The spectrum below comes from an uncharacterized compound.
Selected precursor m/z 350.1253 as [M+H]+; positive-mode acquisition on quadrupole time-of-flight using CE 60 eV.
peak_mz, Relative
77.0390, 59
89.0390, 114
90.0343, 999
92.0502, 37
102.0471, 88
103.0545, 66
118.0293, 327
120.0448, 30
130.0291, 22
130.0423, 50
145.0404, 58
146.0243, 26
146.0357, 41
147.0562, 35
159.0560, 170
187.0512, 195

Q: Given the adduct [M+H]+, what is the neutral mass? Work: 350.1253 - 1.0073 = 349.1180 Da.
With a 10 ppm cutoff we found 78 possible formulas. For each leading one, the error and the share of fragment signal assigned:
C18H15N5O3 +1.5 ppm, 100%
C15H16FN5O4 -1.7 ppm, 100%
C16H20N3O4P -3.2 ppm, 100%
C17H20ClN3O3 -3.7 ppm, 100%
C13H16ClN9O +4.0 ppm, 100%
Tie-break: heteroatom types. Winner C18H15N5O3 (+1.5 ppm, RDBE 14); runner-up C15H16FN5O4 needs more element kinds.
The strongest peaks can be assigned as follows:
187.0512 C10H7N2O2+, loss of C8H9N3O
159.0560 C9H7N2O+, loss of C9H9N3O2
118.0293 C7H4NO+, loss of C11H12N4O2
90.0343 C6H4N+, loss of C12H12N4O3
89.0390 C7H5+, loss of C11H11N5O3
Explained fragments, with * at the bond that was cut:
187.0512 *C(=O)c1ccc(-c2nnc(C)o2)cc1
159.0560 *c1ccc(-c2nnc(C)o2)cc1
118.0293 *NC(=O)c1ccc(*)cc1
Compound: N-{5,6-dimethylfuro[2,3-d]pyrimidin-4-yl}-4-(5-methyl-1,3,4-oxadiazol-2-yl)benzamide. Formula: C18H15N5O3. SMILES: c1(-c2nnc(C)o2)ccc(C(=O)Nc2ncnc3oc(C)c(C)c23)cc1.
